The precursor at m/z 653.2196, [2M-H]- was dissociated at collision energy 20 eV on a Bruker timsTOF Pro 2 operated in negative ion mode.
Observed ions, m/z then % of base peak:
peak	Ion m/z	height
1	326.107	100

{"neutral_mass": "327.1140", "formula": "C15H21NO5S"}
